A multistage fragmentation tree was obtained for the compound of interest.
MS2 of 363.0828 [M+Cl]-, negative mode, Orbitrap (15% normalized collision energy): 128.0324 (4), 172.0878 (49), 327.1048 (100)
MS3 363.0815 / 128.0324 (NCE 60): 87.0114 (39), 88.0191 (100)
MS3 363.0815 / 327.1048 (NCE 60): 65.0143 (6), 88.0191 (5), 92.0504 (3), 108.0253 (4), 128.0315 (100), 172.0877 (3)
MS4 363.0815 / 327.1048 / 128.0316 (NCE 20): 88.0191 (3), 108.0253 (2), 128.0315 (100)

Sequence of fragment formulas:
C17H14ClF2N4O-, minus C11H10ClN3O gives C6H4F2N-
C17H14ClF2N4O-, minus ClH gives C17H13F2N4O-, minus C11H9N3O gives C6H4F2N-
1. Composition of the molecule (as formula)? C17H14F2N4O
2. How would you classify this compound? Pyrazoles
3. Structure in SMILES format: n1c(C)cc(NC(=O)Nc2ccc(F)c(F)c2)n1-c1ccccc1
